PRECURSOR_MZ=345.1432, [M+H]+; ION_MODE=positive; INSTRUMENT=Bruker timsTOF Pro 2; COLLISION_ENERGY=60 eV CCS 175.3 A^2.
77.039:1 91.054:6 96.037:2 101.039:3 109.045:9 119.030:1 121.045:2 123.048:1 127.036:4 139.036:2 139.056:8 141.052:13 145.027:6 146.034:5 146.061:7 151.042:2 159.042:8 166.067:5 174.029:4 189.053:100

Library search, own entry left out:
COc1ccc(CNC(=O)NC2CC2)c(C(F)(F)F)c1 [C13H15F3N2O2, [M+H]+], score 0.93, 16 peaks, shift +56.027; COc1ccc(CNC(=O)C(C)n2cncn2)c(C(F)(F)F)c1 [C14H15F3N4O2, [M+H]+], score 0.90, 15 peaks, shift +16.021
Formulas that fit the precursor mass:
C11H25N2O8P (+3.1 ppm), C16H19F3N2O3 (+3.3 ppm), C9H22FN6O5P (-4.1 ppm), C13H23F3N2O3S (-6.5 ppm), C11H17F5N6O (-7.2 ppm); 71 CHNOPSFCl formulas within 10 ppm
Composition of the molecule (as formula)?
C16H19F3N2O3
Which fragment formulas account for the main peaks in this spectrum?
189.053 C9H8F3O+; 159.042 C8H6F3+; 146.034 C7H5F3+; 145.027 C7H4F3+; 141.052 C8H7F2+; 139.056 C8H8FO+; 127.036 C7H5F2+; 91.054 C7H7+
Notes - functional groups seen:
methoxy, urea, benzene ring, trifluoromethyl
Q: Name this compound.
1-{[4-methoxy-2-(trifluoromethyl)phenyl]methyl}-3-[(1S,2R,4R)-7-oxabicyclo[2.2.1]heptan-2-yl]urea
Identify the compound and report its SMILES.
COc1ccc(CNC(=O)NC2CC3CCC2O3)c(C(F)(F)F)c1
